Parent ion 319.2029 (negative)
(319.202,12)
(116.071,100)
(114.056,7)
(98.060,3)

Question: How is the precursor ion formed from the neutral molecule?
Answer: [M-H]-
Question: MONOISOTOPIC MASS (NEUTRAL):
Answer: 320.2100
Question: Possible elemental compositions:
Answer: C18H28N2O3 (+0.6 ppm), C16H25FN6 (-7.2 ppm), C16H27F3N2O (+8.2 ppm), C15H32N2O3S (-10.0 ppm); 15 CHNOPSFCl formulas within 10 ppm
Question: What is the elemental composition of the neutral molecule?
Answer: C18H28N2O3
Question: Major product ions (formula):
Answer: 116.071 C5H10NO2-; 114.056 C5H8NO2-
Question: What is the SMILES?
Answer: CC(C)C(CNC(=O)N1CC(O)CC1CO)Cc1ccccc1
Question: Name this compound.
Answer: (2S,4S)-N-(2-benzyl-3-methylbutyl)-4-hydroxy-2-(hydroxymethyl)pyrrolidine-1-carboxamide
Question: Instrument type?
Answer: Bruker timsTOF Pro 2
Question: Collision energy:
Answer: 20 eV
Question: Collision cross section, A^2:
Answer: 182.6
